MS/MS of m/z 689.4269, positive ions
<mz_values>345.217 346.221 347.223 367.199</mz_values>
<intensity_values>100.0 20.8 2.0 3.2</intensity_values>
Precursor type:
[2M+H]+
State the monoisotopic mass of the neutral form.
344.2100
What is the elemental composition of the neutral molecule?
C20H28N2O3
MS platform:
Bruker timsTOF Pro 2
CE:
20 eV
CCS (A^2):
255.2
